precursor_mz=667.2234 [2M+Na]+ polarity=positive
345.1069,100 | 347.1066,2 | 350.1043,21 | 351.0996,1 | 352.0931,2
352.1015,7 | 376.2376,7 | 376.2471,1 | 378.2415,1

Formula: C16H14N6O2
Rdbe: 13
Instrument: Bruker timsTOF Pro 2
Collision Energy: 20/40/60 eV combined
Ccs: 250.9
